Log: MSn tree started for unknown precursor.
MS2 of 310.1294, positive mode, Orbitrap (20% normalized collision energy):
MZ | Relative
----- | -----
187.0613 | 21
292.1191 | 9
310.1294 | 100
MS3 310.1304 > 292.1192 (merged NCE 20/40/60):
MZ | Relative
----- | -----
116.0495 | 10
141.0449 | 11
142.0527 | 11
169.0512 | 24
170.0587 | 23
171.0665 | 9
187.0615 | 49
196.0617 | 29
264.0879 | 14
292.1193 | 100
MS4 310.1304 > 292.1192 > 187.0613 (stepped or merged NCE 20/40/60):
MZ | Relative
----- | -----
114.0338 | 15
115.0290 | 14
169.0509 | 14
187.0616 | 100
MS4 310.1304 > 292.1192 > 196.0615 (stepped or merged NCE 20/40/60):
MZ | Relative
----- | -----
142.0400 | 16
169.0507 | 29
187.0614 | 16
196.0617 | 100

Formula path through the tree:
C16H16N5O2+ -(H2O)-> C16H14N5O+ -(C7H7N)-> C9H7N4O+
What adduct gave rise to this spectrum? [M+H]+
Predicted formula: C16H15N5O2
Suggested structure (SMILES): O=C(Nc1cn[nH]c1-c1ccccn1)c1noc2c1CCCC2
